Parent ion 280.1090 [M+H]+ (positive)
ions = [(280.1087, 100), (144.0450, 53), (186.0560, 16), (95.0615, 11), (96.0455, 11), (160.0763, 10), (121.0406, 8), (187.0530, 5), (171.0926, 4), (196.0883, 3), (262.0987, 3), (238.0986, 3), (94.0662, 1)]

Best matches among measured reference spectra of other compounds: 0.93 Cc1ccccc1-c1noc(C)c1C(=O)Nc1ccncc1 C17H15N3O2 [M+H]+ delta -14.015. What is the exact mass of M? 279.1008. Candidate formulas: C13H14FN3O3 (-0.7 ppm), C14H18NO3P (-2.5 ppm), C16H13N3O2 (+3.4 ppm), C8H17F4N3OS (-4.0 ppm), C11H14ClN7 (+6.5 ppm); 25 CHNOPSFCl formulas within 10 ppm. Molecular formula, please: C16H13N3O2. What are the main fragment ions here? 262.0987 C16H12N3O+, 186.0560 C11H8NO2+, 160.0763 C10H10NO+, 144.0450 C9H6NO+, 121.0406 C6H5N2O+, 95.0615 C5H7N2+. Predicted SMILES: Cc1onc(-c2ccccc2)c1C(=O)Nc1ccncc1. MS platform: Bruker timsTOF Pro 2. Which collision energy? 20 eV. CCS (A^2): 166.2.
